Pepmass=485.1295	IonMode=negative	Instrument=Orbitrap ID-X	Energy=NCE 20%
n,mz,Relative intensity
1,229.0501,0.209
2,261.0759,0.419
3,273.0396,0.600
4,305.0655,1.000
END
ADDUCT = [M-H]-
NEUTRAL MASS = 486.1373
CANDIDATE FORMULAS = C21H26O13 (-1.2 ppm), C13H27ClF4N8OS2 (-1.3 ppm), C20H23N8O3PS (+3.4 ppm), C24H25ClFN4O2P (-4.1 ppm), C15H27F4N2O9P (-4.6 ppm); 214 CHNOPSFCl formulas within 5 ppm
FORMULA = C21H26O13
PRECURSOR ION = C21H25O13-
FRAGMENTS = 305.0655 C15H13O7-, 273.0396 C14H9O6-, 261.0759 C14H13O5-
CLASS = Benzoxepines
SMILES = COC1CC(OC(O)C(O)C(O)C(O)C(O)CO)c2c(cc3cc(C)oc(=O)c3c2O)OC1=O
